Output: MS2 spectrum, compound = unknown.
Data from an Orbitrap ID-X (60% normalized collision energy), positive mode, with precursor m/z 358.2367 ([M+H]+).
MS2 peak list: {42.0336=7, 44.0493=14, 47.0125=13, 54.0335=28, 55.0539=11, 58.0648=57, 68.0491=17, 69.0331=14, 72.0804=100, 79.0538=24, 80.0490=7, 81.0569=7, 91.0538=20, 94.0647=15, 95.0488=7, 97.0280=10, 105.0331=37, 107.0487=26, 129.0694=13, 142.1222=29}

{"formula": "C22H31NO3", "smiles": "CCN(CC)CC#CCOC(=O)C(O)(c1ccccc1)C1CCCCC1", "name": "oxybutynin"}
